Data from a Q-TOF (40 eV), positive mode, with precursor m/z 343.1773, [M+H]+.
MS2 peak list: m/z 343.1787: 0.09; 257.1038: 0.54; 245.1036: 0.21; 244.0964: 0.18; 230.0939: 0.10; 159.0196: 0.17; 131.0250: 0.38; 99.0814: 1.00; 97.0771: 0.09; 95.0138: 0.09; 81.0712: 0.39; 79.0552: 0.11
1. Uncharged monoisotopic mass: 342.1692
2. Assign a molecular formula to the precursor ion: C18H23N4O3+
3. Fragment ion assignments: 257.1038 C13H13N4O2+, 245.1036 C12H13N4O2+, 131.0250 C7H3N2O+, 99.0814 C6H11O+, 81.0712 C6H9+
4. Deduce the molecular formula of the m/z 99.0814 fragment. C6H11O+
5. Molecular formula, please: C18H22N4O3
6. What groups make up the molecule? tertiary amine, aniline nitrogen, nitrile, piperazine, furan
7. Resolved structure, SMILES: n1c(-c2ccco2)oc(N2CCN(CC3CCOCC3)CC2)c1C#N
